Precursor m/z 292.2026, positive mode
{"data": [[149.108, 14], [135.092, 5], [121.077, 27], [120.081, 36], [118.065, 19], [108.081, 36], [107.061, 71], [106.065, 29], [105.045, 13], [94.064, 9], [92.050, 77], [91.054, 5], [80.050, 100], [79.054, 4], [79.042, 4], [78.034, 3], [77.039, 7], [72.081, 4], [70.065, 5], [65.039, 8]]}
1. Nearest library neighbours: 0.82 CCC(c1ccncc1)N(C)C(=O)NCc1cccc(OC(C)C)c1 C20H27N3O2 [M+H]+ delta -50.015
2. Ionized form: [M+H]+
3. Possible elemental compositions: C9H25N9S (-0.1 ppm), C16H25N3O2 (+2.2 ppm), C11H26ClN7 (+5.2 ppm), C9H22FN9O (+7.5 ppm), C13H29N3O2S (-9.4 ppm); 8 CHNOPSFCl formulas within 10 ppm
4. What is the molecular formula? C16H25N3O2
5. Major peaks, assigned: 120.081 C8H10N+; 108.081 C7H10N+; 107.061 C6H7N2+; 92.050 C6H6N+; 80.050 C5H6N+
6. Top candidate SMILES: CCC(c1ccncc1)N(C)C(=O)NCCC1CCCO1
7. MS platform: Bruker timsTOF Pro 2
8. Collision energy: 60 eV
9. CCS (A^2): 176.7
